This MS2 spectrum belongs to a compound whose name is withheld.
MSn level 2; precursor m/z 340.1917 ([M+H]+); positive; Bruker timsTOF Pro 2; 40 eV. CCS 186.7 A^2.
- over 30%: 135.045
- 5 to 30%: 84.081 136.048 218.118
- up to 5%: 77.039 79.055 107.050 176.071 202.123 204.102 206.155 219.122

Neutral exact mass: 339.1834
Formula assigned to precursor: C21H26NO3+
Assigned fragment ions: 218.118 C13H16NO2+, 176.071 C10H10NO2+, 135.045 C8H7O2+, 107.050 C7H7O+, 84.081 C5H10N+, 79.055 C6H7+, 77.039 C6H5+
The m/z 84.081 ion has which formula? C5H10N+
Which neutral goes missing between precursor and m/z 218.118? C8H10O
Are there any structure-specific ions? 84.081 = tetrahydropyridinium (piperidine type); 77.039 = phenyl
Best-fit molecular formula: C21H25NO3
Total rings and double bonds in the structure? 10
Functional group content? amide; phenol; benzene ring; piperidine
Annotated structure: Cc1cccc(C(=O)N2CCC(Oc3c(C)cccc3C)CC2)c1O
